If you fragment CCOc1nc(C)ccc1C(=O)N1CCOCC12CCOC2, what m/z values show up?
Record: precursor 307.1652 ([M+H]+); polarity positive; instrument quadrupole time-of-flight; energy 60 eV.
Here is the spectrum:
Dominant [above 30% of base peak]: 80.050 [C5H6N+] 108.045 [C6H6NO+] 136.040 [C7H6NO2+]
Intermediate [5-30%]: 92.050 [C6H6N+] 135.056 [C7H7N2O+]
Minor [below 5%]: 83.050 [C5H7O+] 117.045 [C7H5N2+] 138.056 [C7H8NO2+]
Ion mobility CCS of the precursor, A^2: 170.0
